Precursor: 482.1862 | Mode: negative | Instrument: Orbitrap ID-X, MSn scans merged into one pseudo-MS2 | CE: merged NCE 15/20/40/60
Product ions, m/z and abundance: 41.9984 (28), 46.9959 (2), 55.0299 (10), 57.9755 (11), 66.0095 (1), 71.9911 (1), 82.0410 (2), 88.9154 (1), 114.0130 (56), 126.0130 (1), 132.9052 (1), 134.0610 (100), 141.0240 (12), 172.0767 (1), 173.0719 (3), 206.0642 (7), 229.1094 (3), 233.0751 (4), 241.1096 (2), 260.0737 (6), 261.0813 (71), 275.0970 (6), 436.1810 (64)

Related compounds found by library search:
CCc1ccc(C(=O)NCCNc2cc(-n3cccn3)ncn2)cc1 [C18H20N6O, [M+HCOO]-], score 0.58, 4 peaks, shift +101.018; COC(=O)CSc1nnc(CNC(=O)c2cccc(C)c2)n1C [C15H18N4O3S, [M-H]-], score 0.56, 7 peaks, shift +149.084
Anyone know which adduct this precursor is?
[M+HCOO]-
Exact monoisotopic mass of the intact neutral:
437.1885
From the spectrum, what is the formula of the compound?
C23H27N5O2S
What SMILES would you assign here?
CCc1cccc(C)c1NC(=O)CSc1nnc(CNC(=O)c2cccc(C)c2)n1C
